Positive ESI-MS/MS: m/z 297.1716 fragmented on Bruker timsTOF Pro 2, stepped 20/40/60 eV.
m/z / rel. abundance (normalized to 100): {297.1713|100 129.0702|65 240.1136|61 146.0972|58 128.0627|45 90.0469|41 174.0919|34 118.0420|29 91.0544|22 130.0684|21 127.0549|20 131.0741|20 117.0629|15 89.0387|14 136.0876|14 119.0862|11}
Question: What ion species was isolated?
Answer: [M+H]+
Question: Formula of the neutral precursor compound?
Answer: C17H20N4O
Question: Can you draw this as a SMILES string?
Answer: Cc1ccnc(N(C)Cc2ccc(C(=O)NC3CC3)cc2)n1
